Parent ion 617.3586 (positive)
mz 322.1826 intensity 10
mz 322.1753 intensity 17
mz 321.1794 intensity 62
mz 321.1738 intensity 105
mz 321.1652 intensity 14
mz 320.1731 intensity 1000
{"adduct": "[2M+Na]+", "formula": "C18H23N3O", "instrument": "Bruker timsTOF Pro 2", "collision_energy": "40 eV", "ccs": "237.8"}
